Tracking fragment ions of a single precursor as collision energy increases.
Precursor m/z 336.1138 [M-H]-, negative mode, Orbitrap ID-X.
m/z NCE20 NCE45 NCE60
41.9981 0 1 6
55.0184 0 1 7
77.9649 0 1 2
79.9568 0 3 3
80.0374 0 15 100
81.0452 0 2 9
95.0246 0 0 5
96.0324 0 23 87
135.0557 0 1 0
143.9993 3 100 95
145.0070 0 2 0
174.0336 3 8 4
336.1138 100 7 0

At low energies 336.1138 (C14H18N5O3S-) dominates the spectrum; 80.0374 (C4H4N2-) does so at high energies.
formula: C14H19N5O3S
smiles: COc1ccnc(N2CCN(S(=O)(=O)c3cn[nH]c3C)CC2)c1
